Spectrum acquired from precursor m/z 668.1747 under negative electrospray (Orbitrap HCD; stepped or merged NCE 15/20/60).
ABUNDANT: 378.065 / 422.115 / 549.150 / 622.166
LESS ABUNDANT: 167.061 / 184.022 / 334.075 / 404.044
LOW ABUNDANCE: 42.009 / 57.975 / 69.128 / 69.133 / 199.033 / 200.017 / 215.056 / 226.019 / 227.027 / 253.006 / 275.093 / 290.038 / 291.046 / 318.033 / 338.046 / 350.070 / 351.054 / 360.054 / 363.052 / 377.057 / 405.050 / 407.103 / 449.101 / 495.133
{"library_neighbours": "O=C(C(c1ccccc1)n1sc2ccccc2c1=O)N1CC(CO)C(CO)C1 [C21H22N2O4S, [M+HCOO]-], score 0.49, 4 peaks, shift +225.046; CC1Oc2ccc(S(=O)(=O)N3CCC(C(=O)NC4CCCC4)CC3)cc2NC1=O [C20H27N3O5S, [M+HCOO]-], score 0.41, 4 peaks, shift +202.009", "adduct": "[M+HCOO]-", "neutral_mass": "623.1762", "formula": "C29H27F2N7O5S", "fragments": "622.166 C29H26F2N7O5S-", "neutral_losses": "CH2O2 (formic acid from the adduct) to 622.166", "groups": "methoxy, tertiary amine, urea, benzene ring, thiophene, pyrimidine, aryl fluoride", "smiles": "CONC(=O)Nc1ccc(-c2sc3c(c2CN(C)C)c(=O)n(-c2ccc(OC)nn2)c(=O)n3Cc2c(F)cccc2F)cc1", "name": "Relugolix"}
